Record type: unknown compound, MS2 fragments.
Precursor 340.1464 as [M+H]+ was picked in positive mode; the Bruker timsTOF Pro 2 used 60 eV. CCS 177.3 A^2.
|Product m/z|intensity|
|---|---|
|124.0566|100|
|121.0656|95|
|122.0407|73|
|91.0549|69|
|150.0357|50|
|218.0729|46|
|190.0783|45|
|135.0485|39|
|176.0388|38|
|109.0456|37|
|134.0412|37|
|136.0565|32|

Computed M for [M+H]+: 340.1464 - 1.0073 = 339.1391
Mass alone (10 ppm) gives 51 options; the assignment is C19H18FN3O2, error +2.4 ppm, RDBE 12.
Observed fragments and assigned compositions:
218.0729 C11H9FN3O+, loss of C8H10O
190.0783 C10H9FN3+, loss of C9H10O2
109.0456 C7H6F+, loss of C12H13N3O2; fluorobenzyl
Substructures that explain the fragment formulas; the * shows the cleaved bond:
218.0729 *C(=O)Nc1c(-c2ccc(F)cc2)ncn1C
190.0783 *Nc1c(-c2ccc(F)cc2)ncn1C
Conclusion: N-[4-(4-fluorophenyl)-1-methyl-1H-imidazol-5-yl]-2-(3-methoxyphenyl)acetamide, C19H18FN3O2, COc1cccc(CC(=O)Nc2c(-c3ccc(F)cc3)ncn2C)c1.
